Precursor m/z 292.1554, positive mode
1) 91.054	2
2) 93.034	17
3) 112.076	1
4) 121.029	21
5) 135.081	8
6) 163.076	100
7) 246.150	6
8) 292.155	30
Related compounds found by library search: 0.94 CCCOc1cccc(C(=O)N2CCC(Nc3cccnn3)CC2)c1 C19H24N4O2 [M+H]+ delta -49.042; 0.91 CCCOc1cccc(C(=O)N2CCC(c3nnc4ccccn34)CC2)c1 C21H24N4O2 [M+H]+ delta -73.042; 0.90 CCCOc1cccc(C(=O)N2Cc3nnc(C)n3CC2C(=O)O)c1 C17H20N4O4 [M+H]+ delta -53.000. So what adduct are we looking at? [M+H]+. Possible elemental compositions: C13H22FNO5 (-0.3 ppm), C16H21NO4 (+3.7 ppm), C10H22N5O3P (+7.2 ppm); 18 CHNOPSFCl formulas within 10 ppm. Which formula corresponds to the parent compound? C16H21NO4. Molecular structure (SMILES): CCCOc1cccc(C(=O)N2CCC(C)(C(=O)O)C2)c1. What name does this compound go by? 3-methyl-1-(3-propoxybenzoyl)pyrrolidine-3-carboxylic acid. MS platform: Bruker timsTOF Pro 2. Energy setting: stepped 20/40/60 eV.
